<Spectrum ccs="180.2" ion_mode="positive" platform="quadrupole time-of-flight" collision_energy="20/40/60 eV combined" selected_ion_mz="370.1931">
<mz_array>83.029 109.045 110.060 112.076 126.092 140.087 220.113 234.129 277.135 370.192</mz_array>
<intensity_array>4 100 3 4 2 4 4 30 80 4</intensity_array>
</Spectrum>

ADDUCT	[M+H]+
FORMULA	C21H24FN3O2
GROUPS	amide, urea, benzene ring, piperidine, aryl fluoride
SMILES	CN(Cc1cccc(F)c1)C(=O)C1CCN(C(=O)Nc2ccccc2)CC1
